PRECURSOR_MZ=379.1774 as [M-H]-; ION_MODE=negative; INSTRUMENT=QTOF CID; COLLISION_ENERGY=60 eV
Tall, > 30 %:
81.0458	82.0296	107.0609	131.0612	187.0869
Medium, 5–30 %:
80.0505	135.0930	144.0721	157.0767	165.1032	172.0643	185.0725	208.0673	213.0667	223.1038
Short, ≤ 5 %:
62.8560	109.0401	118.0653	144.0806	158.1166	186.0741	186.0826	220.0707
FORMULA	C21H24N4O3
FRAGMENTS	187.0869 C11H11N2O-; 131.0612 C8H7N2-; 107.0609 C6H7N2-; 82.0296 C4H4NO-; 81.0458 C4H5N2-
SMILES	Cc1coc(-c2ccc(C)c(NC(=O)c3cnn(C4CCOCC4)c3C)c2)n1
